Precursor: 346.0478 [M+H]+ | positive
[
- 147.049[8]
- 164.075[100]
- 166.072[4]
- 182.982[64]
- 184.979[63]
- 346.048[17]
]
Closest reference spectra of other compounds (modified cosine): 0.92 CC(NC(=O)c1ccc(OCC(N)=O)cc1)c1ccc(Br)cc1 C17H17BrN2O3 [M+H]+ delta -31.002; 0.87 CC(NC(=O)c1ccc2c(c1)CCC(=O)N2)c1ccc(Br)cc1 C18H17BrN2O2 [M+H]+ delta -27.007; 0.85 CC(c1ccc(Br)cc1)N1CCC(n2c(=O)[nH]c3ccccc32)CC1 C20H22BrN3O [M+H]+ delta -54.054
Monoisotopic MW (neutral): 345.0398
Elemental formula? C14H20BrNO2S
Elucidated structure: CC(NCC1(CS(C)(=O)=O)CC1)c1ccc(Br)cc1
Instrument: Bruker timsTOF Pro 2
Which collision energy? 20 eV
CCS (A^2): 170.9
